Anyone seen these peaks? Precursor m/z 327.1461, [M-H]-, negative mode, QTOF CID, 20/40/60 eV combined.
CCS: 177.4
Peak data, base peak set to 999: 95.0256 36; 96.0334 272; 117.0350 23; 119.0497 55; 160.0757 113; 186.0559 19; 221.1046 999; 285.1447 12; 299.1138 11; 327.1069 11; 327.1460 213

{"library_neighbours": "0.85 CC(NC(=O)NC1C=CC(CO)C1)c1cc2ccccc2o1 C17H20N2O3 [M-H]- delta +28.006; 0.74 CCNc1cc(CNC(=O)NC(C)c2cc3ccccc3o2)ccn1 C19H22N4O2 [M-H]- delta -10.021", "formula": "C17H20N4O3", "groups": "methoxy, urea, benzene ring, furan, pyrazole", "smiles": "COc1nn(C)cc1CNC(=O)NC(C)c1cc2ccccc2o1"}
